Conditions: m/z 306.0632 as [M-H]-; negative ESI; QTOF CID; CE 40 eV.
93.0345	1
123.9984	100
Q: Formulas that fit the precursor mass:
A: C15H17NO2S2 (+1.3 ppm), C9H14ClF4N3O2 (-1.9 ppm), C10H12F3N5OS (-3.2 ppm), C9H20Cl2FN3OS (+5.4 ppm), C15H9F4N3 (-9.1 ppm); 55 CHNOPSFCl formulas within 10 ppm
Q: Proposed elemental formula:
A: C15H17NO2S2
Q: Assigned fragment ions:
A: 123.9984 C6H4OS-
Q: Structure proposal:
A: CCc1ccc(CNC(=O)CSc2ccc(O)cc2)s1
